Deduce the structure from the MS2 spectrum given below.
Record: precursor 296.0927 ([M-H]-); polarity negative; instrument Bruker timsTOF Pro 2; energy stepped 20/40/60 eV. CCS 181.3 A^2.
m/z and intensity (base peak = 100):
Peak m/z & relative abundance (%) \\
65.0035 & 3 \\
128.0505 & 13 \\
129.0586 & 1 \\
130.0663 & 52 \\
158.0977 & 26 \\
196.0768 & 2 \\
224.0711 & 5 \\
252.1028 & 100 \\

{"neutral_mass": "297.1001", "precursor_ion": "C17H14NO4-", "fragments": "252.1028 C16H14NO2-, 224.0711 C14H10NO2-, 158.0977 C11H12N-, 130.0663 C9H8N-, 128.0505 C9H6N-", "neutral_losses": "CO2 (carbon dioxide) to 252.1028", "formula": "C17H15NO4", "rdbe": "11", "groups": "carboxylic acid; amide; benzene ring; furan", "smiles": "c1(C(=O)O)coc(C(=O)N2CC3(CCC3)c3ccccc32)c1"}
